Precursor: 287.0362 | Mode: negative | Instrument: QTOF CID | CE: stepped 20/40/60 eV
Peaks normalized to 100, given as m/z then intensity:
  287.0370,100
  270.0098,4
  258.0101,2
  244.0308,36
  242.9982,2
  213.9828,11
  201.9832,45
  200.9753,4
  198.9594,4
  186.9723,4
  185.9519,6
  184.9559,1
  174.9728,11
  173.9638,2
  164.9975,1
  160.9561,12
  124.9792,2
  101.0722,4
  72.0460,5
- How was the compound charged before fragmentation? [M-H]-
- Based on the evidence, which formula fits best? C12H14Cl2N2O2
- Compound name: 3-amino-N-(6,7-dichloro-2,3-dihydro-1-benzofuran-3-yl)-2-methylpropanamide
- Resolved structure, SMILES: CC(CN)C(=O)NC1COc2c1ccc(Cl)c2Cl
